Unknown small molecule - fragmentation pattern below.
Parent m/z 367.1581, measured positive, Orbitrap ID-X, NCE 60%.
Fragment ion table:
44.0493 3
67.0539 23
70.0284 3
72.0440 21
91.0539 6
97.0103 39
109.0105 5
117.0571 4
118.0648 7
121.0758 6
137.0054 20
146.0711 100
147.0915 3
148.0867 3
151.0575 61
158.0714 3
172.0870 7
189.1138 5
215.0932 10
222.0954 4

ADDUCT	[M+H]+
FORMULA	C20H22N4OS
SMILES	O=C(NCCn1cc(-c2cccnc2)cn1)C1(c2cccs2)CCCC1
